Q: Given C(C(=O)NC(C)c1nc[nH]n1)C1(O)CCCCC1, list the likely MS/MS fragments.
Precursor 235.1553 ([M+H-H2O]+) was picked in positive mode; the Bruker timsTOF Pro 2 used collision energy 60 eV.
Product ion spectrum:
INTENSE: 96.0565
MODERATE: 77.0393 93.0707 95.0866
FAINT: 69.0446 70.0411 80.0636 81.0700 91.0543
